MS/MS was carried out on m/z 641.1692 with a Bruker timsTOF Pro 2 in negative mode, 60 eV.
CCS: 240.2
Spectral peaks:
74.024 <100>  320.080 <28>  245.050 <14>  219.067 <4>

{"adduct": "[2M-H]-", "formula": "C15H16ClN3O3", "smiles": "Cc1nn(-c2ccc(Cl)cc2)c(C)c1CC(=O)NCC(=O)O"}
